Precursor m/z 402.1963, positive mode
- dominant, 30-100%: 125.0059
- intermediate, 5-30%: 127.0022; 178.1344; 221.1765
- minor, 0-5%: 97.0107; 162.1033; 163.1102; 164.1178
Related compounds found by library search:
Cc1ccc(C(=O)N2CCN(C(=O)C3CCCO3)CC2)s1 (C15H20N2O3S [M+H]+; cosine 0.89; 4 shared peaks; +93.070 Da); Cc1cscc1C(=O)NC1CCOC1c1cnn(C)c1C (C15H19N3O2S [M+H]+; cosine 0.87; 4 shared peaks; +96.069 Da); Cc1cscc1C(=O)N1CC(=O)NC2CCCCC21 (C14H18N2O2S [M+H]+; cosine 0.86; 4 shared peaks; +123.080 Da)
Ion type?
[M+H]+
Formula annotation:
C20H27N5O2S
Fragment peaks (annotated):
221.1765 C12H21N4+; 178.1344 C10H16N3+; 164.1178 C9H14N3+; 125.0059 C6H5OS+; 97.0107 C5H5S+
In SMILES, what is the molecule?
C(NC(=O)c1ccc(C)s1)C(=O)N1CCN(c2cc(C)nc(C(C)C)n2)CC1
Instrument:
Bruker timsTOF Pro 2
CE:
60 eV
CCS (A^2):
189.5
